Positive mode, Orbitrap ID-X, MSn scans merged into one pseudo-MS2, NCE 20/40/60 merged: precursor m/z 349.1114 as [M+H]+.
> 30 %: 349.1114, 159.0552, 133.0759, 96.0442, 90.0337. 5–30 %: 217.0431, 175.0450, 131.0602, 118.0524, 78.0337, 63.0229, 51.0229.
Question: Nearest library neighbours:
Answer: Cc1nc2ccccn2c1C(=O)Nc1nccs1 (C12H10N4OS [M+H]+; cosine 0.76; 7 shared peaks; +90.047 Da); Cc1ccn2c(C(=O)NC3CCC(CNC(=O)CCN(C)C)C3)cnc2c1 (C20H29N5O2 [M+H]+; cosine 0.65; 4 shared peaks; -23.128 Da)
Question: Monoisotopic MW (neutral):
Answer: 348.1045
Question: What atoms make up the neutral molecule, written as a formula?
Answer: C19H16N4OS
Question: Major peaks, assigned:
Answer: 217.0431 C11H9N2OS+; 175.0450 C10H9NS+; 159.0552 C9H7N2O+; 133.0759 C8H9N2+; 131.0602 C8H7N2+; 90.0337 C6H4N+; 78.0337 C5H4N+; 63.0229 C5H3+
Question: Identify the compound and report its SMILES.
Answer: Cc1nc2ccccn2c1C(=O)NCc1cncc(-c2cccs2)c1
